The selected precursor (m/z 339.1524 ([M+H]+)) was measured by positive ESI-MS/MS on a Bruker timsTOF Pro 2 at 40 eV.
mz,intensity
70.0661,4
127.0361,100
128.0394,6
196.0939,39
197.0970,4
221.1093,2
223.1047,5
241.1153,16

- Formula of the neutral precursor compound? C17H20F2N2O3
- Canonical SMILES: O=C(NC1CCCN(Cc2ccc(F)cc2F)C1=O)C1CCOC1
- State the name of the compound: N-{1-[(2,4-difluorophenyl)methyl]-2-oxopiperidin-3-yl}oxolane-3-carboxamide
